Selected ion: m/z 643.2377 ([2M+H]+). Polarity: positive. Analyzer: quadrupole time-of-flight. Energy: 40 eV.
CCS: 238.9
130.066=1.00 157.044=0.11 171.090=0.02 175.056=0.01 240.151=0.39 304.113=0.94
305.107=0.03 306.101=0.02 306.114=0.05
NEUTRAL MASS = 321.1147
FORMULA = C15H19N3O3S
FRAGMENTS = 157.044 C6H9N2OS+, 130.066 C9H8N+
RDBE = 8
SMILES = CC(C)n1cnc(S(=O)(=O)Nc2ccccc2C=CCO)c1
